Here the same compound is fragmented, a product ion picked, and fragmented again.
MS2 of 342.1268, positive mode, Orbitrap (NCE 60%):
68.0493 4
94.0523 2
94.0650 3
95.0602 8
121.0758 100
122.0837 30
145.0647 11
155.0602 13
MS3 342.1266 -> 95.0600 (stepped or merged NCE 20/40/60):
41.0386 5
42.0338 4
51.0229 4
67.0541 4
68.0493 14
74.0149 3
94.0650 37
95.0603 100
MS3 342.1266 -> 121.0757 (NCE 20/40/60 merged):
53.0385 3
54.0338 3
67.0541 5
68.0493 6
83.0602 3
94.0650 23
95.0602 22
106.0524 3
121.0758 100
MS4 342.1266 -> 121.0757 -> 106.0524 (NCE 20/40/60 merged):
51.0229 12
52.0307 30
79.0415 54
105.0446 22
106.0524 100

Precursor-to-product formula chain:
C18H20N3O2S+ -(C13H13NO2S)-> C5H7N2+
C18H20N3O2S+ -(C11H11NO2S)-> C7H9N2+ -(CH3)-> C6H6N2+
ADDUCT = [M+H]+
FORMULA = C18H19N3O2S
SMILES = Cc1cnn(CC2CN(S(=O)(=O)c3cccc4ccccc34)C2)c1
